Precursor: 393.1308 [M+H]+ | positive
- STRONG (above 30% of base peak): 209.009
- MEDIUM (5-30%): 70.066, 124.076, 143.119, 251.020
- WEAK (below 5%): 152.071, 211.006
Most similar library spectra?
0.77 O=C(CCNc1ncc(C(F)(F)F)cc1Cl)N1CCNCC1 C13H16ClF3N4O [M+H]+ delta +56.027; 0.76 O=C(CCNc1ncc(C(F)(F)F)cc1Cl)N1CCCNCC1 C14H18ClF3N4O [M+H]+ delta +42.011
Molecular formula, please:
C16H20ClF3N4O2
Which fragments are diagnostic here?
70.066 = pyrrolinium (proline/pyrrolidine immonium)
Predicted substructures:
amide; pyridine; pyrrolidine; trifluoromethyl; aryl chloride
2D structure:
CN(C)C(=O)C1CCCN1C(=O)CCNc1ncc(C(F)(F)F)cc1Cl
Instrument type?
Bruker timsTOF Pro 2
Which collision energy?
40 eV
Collision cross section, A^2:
179.6
